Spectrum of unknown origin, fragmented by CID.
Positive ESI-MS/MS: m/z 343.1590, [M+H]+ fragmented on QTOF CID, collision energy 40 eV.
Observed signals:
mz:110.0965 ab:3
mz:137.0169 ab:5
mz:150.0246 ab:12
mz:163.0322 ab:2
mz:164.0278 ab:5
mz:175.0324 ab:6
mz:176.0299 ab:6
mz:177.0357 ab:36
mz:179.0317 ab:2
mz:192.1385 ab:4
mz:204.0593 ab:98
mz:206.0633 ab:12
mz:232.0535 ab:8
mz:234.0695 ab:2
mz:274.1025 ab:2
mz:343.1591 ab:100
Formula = C18H22N4OS
Smiles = O=C(C1CCCN1c1ncnc2sccc12)N1CC2CCCC2C1
